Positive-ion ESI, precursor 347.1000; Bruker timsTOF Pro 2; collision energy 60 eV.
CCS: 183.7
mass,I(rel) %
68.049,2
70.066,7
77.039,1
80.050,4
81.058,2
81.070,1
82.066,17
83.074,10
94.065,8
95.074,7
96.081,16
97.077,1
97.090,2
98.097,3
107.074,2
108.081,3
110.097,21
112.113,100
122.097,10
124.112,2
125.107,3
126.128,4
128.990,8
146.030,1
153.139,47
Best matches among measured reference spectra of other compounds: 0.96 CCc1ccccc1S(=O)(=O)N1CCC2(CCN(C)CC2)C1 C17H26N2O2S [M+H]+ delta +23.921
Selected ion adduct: [M+H]+
What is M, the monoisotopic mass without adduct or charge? 346.0918
Which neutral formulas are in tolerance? C9H20Cl2N6O4 (+1.2 ppm), C14H25Cl2FO2S (-2.6 ppm), C15H20ClFN2O2S (+2.7 ppm), C7H15F5N4O6 (+4.5 ppm); 98 CHNOPSFCl formulas within 10 ppm
From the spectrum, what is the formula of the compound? C15H20ClFN2O2S
Do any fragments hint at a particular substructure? 70.066 = pyrrolinium (proline/pyrrolidine immonium)
Annotation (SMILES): CN1CCC2(CC1)CCN(S(=O)(=O)c1cc(F)cc(Cl)c1)C2
Compound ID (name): 2-(3-chloro-5-fluorobenzenesulfonyl)-8-methyl-2,8-diazaspiro[4.5]decane
